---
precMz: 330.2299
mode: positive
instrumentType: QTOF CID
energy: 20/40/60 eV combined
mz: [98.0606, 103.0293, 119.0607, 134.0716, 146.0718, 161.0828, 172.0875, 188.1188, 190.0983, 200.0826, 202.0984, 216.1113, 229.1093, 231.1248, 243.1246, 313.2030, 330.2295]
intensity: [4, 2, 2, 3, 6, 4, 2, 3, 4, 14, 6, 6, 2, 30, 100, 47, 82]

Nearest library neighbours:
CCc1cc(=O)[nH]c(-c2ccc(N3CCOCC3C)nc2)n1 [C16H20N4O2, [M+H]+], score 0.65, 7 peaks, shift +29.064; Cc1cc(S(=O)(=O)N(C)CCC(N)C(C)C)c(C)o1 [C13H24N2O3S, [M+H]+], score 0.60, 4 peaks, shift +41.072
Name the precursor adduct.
[M+H]+
What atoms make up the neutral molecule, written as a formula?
C18H27N5O
Annotated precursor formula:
C18H28N5O+
Deduced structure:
Cc1nc(-c2ccc(N(C)CCC(N)C(C)C)nc2)[nH]c(=O)c1C
